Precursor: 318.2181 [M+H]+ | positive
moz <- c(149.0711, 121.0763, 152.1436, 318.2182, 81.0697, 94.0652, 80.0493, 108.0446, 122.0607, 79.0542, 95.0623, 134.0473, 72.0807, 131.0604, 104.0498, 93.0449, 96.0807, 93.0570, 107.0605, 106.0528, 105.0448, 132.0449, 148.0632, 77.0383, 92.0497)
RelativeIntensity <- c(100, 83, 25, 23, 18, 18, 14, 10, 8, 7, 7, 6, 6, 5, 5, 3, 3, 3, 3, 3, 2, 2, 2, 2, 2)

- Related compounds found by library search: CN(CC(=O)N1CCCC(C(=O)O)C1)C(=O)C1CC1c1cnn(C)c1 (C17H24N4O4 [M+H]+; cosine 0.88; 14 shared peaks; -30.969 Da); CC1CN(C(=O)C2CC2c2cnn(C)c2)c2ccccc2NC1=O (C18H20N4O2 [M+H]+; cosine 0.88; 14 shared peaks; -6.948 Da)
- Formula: C18H27N3O2
- SMILES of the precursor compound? Cn1cc(C2CC2C(=O)N2CC(C)(C)OC3(CCCC3)C2)cn1
- Which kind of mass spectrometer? Bruker timsTOF Pro 2
- CE: 40 eV
- Collision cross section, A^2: 191.5
